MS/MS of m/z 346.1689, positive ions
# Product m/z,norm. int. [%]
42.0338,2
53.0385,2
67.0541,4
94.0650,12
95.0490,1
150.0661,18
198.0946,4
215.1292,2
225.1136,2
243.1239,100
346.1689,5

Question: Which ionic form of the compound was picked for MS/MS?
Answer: [M+H]+
Question: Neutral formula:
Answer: C17H23N5OS
Question: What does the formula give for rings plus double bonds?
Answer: 9
Question: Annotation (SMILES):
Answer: Cn1c(N2CCCC(C(=O)N3CCSCC3)C2)nc2cccnc21
Question: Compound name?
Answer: 4-(1-{3-methyl-3H-imidazo[4,5-b]pyridin-2-yl}piperidine-3-carbonyl)thiomorpholine
Question: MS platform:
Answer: Orbitrap ID-X
Question: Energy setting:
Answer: NCE 45%
